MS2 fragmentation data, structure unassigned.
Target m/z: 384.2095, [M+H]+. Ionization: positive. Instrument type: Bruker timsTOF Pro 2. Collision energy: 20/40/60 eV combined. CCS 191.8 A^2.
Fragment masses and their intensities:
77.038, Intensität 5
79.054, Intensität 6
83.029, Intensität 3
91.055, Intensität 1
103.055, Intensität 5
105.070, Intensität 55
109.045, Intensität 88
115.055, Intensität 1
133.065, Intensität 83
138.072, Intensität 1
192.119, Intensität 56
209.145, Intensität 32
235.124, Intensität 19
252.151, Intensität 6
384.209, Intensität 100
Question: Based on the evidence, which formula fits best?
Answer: C22H26FN3O2
Question: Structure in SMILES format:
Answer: O=C(NC1CCN(Cc2ccccc2F)CC1)NC1CCOc2ccccc21
